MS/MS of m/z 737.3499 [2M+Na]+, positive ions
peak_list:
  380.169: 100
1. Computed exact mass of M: 357.1801
2. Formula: C18H23N5O3
3. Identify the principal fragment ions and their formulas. 380.169 C18H23N5NaO3+
4. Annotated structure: O=C(Nc1cc(C(=O)N2CCCC(N3CCNC3=O)C2)ccn1)C1CC1
5. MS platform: Bruker timsTOF Pro 2
6. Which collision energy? 60 eV
7. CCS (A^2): 263.8
